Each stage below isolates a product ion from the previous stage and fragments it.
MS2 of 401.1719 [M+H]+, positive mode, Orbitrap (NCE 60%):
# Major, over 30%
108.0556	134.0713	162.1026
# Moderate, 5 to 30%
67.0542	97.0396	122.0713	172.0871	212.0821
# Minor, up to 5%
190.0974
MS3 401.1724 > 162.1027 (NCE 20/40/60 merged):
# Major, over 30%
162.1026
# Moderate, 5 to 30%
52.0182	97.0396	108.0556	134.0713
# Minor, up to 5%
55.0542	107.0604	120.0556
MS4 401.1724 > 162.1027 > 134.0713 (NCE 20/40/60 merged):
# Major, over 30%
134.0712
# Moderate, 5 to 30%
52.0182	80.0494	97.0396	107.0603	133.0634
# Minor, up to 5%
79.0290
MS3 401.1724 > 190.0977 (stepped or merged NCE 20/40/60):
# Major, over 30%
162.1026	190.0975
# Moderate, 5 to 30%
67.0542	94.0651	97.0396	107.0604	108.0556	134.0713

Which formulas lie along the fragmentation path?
C22H21N6O2+ -(C13H9N3O2)-> C9H12N3+ -(C2H4)-> C7H8N3+
Question: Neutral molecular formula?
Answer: C22H20N6O2
Question: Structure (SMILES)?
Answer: c1cncc(Oc2ccc(-c3noc(C4CCCN(c5cnccn5)C4)n3)cc2)c1
